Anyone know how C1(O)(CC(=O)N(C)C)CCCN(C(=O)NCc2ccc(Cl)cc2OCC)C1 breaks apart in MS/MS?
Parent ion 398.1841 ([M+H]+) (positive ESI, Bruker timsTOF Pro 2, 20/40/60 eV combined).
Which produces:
|m/z|intensité (%)|
|---|---|
|72.045|3|
|77.040|2|
|96.081|52|
|105.070|4|
|124.076|6|
|125.016|10|
|140.108|5|
|141.011|10|
|141.047|3|
|142.087|3|
|169.042|24|
|169.134|30|
|187.145|100|
|213.124|5|
|398.185|4|
Collision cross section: 190.4
